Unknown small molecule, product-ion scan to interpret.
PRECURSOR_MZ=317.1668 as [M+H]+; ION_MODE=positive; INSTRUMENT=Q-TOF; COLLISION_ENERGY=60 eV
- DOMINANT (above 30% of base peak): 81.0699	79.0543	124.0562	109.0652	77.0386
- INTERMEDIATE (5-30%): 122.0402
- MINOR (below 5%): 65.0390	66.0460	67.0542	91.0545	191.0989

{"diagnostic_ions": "77.0386 = phenyl", "formula": "C18H21FN2O2", "groups": "amide, lactam, benzene ring, aryl fluoride", "smiles": "CN(C(=O)C1C2CCCC21)C1CCN(c2ccccc2F)C1=O"}
